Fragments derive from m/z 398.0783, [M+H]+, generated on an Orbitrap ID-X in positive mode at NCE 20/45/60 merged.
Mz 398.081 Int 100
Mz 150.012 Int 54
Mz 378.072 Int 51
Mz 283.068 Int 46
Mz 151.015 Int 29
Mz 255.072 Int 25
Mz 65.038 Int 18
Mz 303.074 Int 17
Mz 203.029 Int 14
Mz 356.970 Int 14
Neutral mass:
397.0708
Which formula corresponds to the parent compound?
C17H14F3N3O3S
Which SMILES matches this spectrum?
COc1ccc(-c2cc(C(F)F)nn2-c2ccc(S(N)(=O)=O)cc2)cc1F
Known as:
Deracoxib
